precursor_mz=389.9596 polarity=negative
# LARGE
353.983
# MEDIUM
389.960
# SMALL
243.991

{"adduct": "[M-H]-", "neutral_mass": "390.9682", "formula": "C17H8Cl3N3O2", "precursor_ion": "C17H7Cl3N3O2-", "neutral_losses": "ClH (hydrogen chloride) to 353.983", "groups": "nitrile; benzene ring; pyrimidine; aryl chloride", "smiles": "c1c(Cl)ccc2c(=O)[nH]c(C(C#N)=C(O)c3ccc(Cl)cc3Cl)nc12", "name": "Ciliobrevin D", "instrument": "Orbitrap ID-X", "collision_energy": "NCE 30%"}
